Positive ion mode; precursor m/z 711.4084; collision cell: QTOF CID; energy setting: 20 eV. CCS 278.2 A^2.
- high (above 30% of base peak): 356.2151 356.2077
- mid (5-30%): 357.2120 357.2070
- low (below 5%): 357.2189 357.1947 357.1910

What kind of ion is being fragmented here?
[2M+H]+
Molecular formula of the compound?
C19H25N5O2
State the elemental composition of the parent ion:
C38H51N10O4+
